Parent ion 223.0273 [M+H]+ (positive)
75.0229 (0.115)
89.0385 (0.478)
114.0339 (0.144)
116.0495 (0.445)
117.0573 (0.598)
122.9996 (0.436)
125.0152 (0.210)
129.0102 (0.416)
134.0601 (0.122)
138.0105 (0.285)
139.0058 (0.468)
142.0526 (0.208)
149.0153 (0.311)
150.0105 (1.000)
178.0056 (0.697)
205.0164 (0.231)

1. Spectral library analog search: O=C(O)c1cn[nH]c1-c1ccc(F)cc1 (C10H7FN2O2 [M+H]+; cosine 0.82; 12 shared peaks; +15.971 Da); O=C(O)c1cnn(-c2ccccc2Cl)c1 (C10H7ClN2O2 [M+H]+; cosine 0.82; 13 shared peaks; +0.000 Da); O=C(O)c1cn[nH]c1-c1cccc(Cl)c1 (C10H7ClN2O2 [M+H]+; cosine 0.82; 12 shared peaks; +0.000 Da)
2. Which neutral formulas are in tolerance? C5H4F2N4O4 (-0.2 ppm), C7H10O6S (+1.0 ppm), C10H7ClN2O2 (+1.9 ppm), C5H10ClF3N2S (-2.3 ppm), C6H8FN2O4P (-2.5 ppm); 9 CHNOPSFCl formulas within 5 ppm
3. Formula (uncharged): C10H7ClN2O2
4. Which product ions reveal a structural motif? 125.0152 = chlorobenzyl
5. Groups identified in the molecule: carboxylic acid; benzene ring; pyrazole; aryl chloride
6. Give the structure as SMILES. O=C(O)c1cn[nH]c1-c1ccccc1Cl
7. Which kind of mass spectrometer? Orbitrap ID-X
8. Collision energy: NCE 60%
